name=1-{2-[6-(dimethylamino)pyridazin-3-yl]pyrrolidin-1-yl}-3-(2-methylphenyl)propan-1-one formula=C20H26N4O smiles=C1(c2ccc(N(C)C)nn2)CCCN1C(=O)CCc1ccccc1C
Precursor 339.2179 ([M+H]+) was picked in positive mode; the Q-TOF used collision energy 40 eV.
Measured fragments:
106.066 4.4 = C7H8N+;
124.088 7.6 = C6H10N3+;
133.077 5.1 = C8H9N2+;
161.095 14.9 = C11H13O+;
164.119 9.5 = C9H14N3+;
174.103 4.8 = C10H12N3+;
176.119 100.0 = C10H14N3+;
193.144 8.4 = C10H17N4+
Collision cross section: 178.1
